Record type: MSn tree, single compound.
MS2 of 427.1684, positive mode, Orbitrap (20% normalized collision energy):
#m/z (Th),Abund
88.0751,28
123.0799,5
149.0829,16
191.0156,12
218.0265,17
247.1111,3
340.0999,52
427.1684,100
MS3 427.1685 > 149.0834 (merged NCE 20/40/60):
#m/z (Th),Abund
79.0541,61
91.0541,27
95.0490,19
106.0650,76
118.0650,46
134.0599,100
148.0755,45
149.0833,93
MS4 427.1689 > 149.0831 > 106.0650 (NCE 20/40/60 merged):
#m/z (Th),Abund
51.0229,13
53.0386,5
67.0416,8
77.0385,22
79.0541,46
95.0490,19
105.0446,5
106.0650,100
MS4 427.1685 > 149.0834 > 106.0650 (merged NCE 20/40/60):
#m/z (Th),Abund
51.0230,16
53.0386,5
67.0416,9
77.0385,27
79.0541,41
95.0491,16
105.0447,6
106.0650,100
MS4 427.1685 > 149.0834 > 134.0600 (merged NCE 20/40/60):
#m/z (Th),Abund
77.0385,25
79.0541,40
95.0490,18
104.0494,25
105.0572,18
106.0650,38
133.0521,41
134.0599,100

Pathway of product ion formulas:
C23H27N2O4S+ -(C14H16NO3S)-> C9H11NO+ -(C2H3O)-> C7H8N+
C23H27N2O4S+ -(C14H16NO3S)-> C9H11NO+ -(C2H3O)-> C7H8N+
C23H27N2O4S+ -(C14H16NO3S)-> C9H11NO+ -(CH3)-> C8H8NO+
adduct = [M+H]+
formula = C23H26N2O4S
smiles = COc1cccc(C(CNS(=O)(=O)c2cccc3ccccc23)N2CCOCC2)c1
